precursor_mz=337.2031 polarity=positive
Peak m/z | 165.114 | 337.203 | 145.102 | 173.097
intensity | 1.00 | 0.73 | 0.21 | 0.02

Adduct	[M+H]+
Formula	C20H24N4O
Fragments	165.114 C8H13N4+; 145.102 C11H13+
Smiles	O=C(C1CCc2ccccc2CC1)N1CCN(c2cccnn2)CC1
Instrument	Bruker timsTOF Pro 2
Collision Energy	20 eV
Ccs	188.8
